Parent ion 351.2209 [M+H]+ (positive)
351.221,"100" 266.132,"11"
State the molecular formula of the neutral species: C18H30N4OS
Parent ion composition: C18H31N4OS+
Top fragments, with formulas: 266.132 C13H20N3OS+
Which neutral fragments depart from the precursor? C5H11N (piperidine) to 266.132
Molecular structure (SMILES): CC(C)(C)C(=O)N1CCN(c2nc(CN3CCCCC3)cs2)CC1
Known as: 2,2-DIMETHYL-1-(4-{4-[(PIPERIDIN-1-YL)METHYL]-1,3-THIAZOL-2-YL}PIPERAZIN-1-YL)PROPAN-1-ONE
Instrument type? Orbitrap ID-X
Which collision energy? NCE 20%
